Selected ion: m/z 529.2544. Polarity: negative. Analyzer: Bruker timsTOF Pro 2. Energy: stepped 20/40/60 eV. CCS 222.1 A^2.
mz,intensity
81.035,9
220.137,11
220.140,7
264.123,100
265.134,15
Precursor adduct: [2M-H]-. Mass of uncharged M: 265.1314. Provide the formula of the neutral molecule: C14H19NO4. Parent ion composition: C28H37N2O8-. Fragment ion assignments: 264.123 C14H18NO4-; 81.035 C5H5O-. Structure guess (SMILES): Cc1ccoc1C(=O)N1CCCC(CCC(=O)O)C1.
